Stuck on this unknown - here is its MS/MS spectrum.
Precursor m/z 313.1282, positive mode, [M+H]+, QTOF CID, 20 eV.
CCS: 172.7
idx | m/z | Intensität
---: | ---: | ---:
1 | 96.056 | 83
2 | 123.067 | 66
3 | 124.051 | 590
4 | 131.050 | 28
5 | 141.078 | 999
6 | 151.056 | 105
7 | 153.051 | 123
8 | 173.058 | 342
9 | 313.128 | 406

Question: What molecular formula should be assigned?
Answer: C14H15F3N4O
Question: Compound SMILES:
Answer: Cc1n[nH]c(CC(=O)NC(C)c2ccccc2C(F)(F)F)n1
